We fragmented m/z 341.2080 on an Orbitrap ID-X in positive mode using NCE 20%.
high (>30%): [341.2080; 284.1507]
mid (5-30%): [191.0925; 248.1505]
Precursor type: [M+H]+. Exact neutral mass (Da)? 340.2012. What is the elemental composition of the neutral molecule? C18H24N6O. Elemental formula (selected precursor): C18H25N6O+. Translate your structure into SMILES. Cc1nc(N2CCN(C)CC2)nc(C)c1NC(=O)Nc1ccccc1.
